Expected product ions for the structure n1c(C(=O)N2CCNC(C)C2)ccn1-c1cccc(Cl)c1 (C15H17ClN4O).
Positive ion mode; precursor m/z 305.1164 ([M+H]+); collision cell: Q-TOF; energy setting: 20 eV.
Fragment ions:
- 305.117/999 (C15H18ClN4O+)
- 288.090/83 (C15H15ClN3O+)
- 287.107/45 (C15H16ClN4+)
- 262.075/137 (C13H13ClN3O+)
- 248.059/719 (C12H11ClN3O+)
- 205.017/464 (C10H6ClN2O+)
- 204.033/22 (C10H7ClN3+)
Ion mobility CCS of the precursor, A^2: 174.3
